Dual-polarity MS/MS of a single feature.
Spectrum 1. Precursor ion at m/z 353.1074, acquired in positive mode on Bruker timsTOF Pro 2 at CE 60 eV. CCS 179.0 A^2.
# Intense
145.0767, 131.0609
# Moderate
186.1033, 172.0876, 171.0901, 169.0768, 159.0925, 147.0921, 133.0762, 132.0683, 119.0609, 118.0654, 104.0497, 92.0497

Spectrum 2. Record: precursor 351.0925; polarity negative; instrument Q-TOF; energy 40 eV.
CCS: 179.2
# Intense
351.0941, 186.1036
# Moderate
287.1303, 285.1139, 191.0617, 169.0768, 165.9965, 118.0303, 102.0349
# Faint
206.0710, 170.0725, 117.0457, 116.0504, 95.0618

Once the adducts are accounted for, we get 352.1001 from 353.1074 as [M+H]+; 352.0998 from 351.0925 as [M-H]-.
What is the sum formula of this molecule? C18H16N4O2S
Give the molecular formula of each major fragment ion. from the [M-H]- precursor, 186.1036 C11H12N3-; 165.9965 C7H4NO2S-; 102.0349 C7H4N-; 95.0618 C5H7N2-
Give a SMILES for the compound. Cc1cc(C)n(-c2ccccc2NS(=O)(=O)c2cccc(C#N)c2)n1
